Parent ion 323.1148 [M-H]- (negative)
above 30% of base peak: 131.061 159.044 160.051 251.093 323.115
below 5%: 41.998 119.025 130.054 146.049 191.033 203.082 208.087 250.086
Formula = C17H16N4O3
Fragments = 251.093 C14H11N4O-, 160.051 C8H6N3O-, 159.044 C8H5N3O-, 41.998 CNO-
Diagnostic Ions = 41.998 = cyanate
Rdbe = 12
Smiles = COCC(=O)Nc1ccc(-n2c(C)nc3ncccc3c2=O)cc1
Instrument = Orbitrap ID-X, MSn scans merged into one pseudo-MS2
Collision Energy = merged NCE 20/40/45/60
